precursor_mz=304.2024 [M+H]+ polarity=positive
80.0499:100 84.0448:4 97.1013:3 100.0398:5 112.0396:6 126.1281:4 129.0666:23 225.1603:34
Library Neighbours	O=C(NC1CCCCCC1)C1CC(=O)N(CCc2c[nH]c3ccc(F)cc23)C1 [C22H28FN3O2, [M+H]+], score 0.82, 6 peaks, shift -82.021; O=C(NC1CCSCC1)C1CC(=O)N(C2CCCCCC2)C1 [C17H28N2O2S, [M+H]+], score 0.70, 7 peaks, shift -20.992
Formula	C17H25N3O2
Groups	amide, lactam
Smiles	O=C(NCc1ccc[nH]1)C1CC(=O)N(C2CCCCCC2)C1
Instrument	Bruker timsTOF Pro 2
Collision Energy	20/40/60 eV combined
Ccs	176.0
